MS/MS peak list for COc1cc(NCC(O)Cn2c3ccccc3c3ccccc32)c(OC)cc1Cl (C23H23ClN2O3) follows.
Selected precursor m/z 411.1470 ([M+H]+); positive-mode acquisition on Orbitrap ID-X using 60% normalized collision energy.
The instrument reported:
137.083 2
147.068 2
172.016 5 C7H7ClNO2+
180.080 100 C13H10N+
184.016 3 C8H7ClNO2+
185.023 11
191.073 5 C14H9N+
200.047 3 C9H11ClNO2+
204.080 3 C15H10N+
205.088 3 C15H11N+
206.096 12 C15H12N+
